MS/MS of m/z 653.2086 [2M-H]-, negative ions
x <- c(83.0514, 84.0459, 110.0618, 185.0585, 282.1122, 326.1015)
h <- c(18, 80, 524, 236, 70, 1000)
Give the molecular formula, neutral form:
C16H16F3NO3
Rings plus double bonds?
8
Compound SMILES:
O=C(O)C1(C(=O)N2CCC(c3cccc(C(F)(F)F)c3)C2)CC1
Instrument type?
Bruker timsTOF Pro 2
Which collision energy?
20/40/60 eV combined
CCS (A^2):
240.1
